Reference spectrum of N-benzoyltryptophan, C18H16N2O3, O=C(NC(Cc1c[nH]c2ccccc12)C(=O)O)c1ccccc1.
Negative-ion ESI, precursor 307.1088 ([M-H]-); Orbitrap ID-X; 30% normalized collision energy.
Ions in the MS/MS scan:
# peak_mz;norm. int.;assignment
120.0448;1.000;C7H6NO-
178.0501;0.925;C9H8NO3-
134.0604;0.487;C8H8NO-
263.1179;0.461;C17H15N2O-
307.1079;0.270;C18H15N2O3-
160.0396;0.133;C9H6NO2-
116.0499;0.125;C8H6N-
41.9980;0.057;CNO-
121.0289;0.027;
245.1069;0.023;C17H13N2-
